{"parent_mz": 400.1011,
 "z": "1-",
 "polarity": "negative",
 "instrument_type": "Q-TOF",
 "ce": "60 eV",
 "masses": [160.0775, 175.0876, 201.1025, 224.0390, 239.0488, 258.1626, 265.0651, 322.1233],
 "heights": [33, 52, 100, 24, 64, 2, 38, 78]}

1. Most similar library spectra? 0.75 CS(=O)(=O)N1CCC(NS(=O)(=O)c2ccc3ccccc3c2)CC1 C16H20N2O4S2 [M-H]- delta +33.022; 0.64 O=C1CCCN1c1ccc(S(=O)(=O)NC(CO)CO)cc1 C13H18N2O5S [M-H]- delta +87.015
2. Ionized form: [M-H]-
3. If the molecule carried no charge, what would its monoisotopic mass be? 401.1079
4. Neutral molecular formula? C16H23N3O5S2
5. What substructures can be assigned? lactam, sulfonamide, benzene ring, piperidine
6. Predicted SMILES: CS(=O)(=O)N1CCC(NS(=O)(=O)c2ccc(N3CCCC3=O)cc2)CC1
